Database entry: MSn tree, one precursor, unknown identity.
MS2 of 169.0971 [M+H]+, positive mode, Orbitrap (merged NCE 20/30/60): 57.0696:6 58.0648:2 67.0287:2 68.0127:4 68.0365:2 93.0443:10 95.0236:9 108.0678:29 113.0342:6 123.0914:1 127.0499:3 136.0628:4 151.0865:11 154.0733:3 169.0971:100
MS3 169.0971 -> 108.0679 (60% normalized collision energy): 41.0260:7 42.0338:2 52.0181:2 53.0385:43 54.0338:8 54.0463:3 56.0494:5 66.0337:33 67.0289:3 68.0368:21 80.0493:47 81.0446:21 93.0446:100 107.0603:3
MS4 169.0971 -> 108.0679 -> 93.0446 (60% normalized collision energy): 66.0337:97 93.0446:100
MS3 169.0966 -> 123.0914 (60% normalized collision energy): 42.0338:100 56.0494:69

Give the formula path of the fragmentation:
C8H13N2O2+ -(C2H5O2)-> C6H8N2+ -(CH3)-> C5H5N2+
C8H13N2O2+ -(CH2O2)-> C7H11N2+
Molecular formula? C8H12N2O2
2D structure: CC(C)(C)c1[nH]cnc1C(=O)O
